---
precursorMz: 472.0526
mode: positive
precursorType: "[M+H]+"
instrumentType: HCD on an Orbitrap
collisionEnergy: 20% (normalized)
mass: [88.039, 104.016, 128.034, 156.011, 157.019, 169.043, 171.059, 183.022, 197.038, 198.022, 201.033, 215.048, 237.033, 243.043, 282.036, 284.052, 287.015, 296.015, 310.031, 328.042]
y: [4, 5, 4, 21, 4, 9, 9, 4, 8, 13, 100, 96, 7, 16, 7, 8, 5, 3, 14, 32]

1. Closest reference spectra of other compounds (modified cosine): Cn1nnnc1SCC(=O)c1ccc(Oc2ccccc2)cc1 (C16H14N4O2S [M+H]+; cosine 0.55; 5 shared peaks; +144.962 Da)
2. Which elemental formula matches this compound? C15H17N7O5S3
3. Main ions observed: 328.042 C12H14N3O4S2+; 243.043 C9H11N2O4S+; 215.048 C8H11N2O3S+; 201.033 C7H9N2O3S+; 156.011 C6H6NO2S+
4. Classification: Organic acids and derivatives > Carboxylic acids and derivatives > Amino acids, peptides, and analogues
5. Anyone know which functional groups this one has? carboxylic acid, amide, lactam, methoxy, nitrile, thioether
6. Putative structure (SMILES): COC1(NC(=O)CSCC#N)C(=O)N2C(C(=O)O)=C(CSc3nnnn3C)CSC21
7. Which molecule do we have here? cefmetazole
